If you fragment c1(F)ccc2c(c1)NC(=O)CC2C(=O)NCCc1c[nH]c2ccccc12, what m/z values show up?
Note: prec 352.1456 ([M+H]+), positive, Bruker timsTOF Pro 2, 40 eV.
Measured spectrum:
164.0515;10
146.0406;4
144.0813;100
143.0736;5
127.0550;2
117.0703;4
CCS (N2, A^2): 175.3
